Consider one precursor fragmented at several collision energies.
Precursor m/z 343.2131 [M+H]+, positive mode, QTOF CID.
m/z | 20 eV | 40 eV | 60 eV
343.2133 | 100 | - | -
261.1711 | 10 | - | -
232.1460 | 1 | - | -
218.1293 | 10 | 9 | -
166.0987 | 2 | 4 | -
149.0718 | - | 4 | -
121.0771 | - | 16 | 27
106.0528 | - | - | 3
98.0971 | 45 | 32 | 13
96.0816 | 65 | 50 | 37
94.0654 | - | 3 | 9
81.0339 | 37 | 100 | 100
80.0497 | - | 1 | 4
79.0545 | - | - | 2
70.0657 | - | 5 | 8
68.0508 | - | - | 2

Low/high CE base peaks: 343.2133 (C19H27N4O2+) / 81.0339 (C5H5O+).
FORMULA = C19H26N4O2
SMILES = CN1CCC(N(Cc2ccco2)C(=O)c2cc(N(C)C)ccn2)CC1
